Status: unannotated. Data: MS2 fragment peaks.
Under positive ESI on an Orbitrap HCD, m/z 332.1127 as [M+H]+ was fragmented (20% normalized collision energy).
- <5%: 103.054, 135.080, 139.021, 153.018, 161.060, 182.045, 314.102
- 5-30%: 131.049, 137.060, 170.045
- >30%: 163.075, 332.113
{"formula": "C17H17NO6", "smiles": "COc1cccc2c1OCC(NC(=O)c1cc(C)c(C(=O)O)o1)C2"}
